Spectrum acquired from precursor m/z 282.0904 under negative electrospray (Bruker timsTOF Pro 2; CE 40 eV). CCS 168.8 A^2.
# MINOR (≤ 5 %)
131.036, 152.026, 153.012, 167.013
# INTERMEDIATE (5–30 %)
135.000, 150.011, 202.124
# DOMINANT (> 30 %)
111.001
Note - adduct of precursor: [M-H]-. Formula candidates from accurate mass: C14H18ClNO3 (+0.5 ppm), C8H13N9OS (+4.6 ppm), C13H15F2N3S (+7.8 ppm); 28 CHNOPSFCl formulas within 10 ppm. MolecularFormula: C14H18ClNO3. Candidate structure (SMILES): c1cc(Cl)ccc1C(=O)N(CC(=O)O)CC(C)(C)C.
